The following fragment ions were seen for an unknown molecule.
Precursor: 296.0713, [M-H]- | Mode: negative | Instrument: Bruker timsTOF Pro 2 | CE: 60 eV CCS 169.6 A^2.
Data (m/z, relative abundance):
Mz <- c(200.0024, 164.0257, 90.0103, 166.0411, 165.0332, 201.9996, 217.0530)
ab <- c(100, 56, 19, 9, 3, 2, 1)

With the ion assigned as [M-H]-, the free molecule has mass 296.0713 + 1.0073 = 297.0786.
Elemental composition C15H12ClN5 (+1.5 ppm, RDBE 12), picked from 45 formulas within 10 ppm.
Explained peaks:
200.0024 C10H3ClN3-, loss of C5H8N2
166.0411 C10H4N3-, loss of C5H7ClN2
164.0257 C10H2N3-, loss of C5H9ClN2
Fragment-to-structure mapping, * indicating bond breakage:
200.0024 *Nc1c(C#N)cnc2ccc(Cl)cc12
166.0411 *Nc1c(C#N)cnc2ccc(*)cc12
164.0257 *Nc1c(C#N)cnc2ccc(*)cc12
All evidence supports C15H12ClN5 with the connectivity Cn1cc(CNc2c(C#N)cnc3ccc(Cl)cc23)cn1.
